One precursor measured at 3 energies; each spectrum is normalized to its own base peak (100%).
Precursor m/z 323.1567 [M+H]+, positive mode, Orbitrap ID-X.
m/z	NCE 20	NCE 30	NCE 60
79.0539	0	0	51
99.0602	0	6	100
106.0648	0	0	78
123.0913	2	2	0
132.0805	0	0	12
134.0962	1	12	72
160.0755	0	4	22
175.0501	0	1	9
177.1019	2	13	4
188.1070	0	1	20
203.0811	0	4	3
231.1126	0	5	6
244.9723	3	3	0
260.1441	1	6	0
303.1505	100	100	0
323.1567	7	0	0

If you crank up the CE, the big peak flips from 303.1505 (C17H20FN2O2+) to 99.0602 (C6H8F+).
- Best-fit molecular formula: C17H20F2N2O2
- What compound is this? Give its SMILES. NC(=O)c1cccc2c1CCCN2C(=O)C1CCC(F)(F)CC1
